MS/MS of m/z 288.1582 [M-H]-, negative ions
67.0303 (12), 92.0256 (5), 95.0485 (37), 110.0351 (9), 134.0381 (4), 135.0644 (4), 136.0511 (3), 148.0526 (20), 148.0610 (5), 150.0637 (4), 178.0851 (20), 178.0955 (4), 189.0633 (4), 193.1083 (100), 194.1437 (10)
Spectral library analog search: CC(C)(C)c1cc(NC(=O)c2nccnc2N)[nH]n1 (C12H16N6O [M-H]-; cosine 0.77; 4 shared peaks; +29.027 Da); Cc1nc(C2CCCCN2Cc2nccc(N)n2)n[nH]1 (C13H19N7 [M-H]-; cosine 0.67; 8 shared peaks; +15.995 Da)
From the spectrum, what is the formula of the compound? C13H19N7O
Product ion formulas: 193.1083 C9H13N4O-, 110.0351 C4H4N3O-, 67.0303 C3H3N2-
Elucidated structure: Cc1nnc2n1CC(CN(C)C)N(C(=O)c1cc[nH]n1)C2
MS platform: Bruker timsTOF Pro 2
Collision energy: 40 eV
CCS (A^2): 169.2
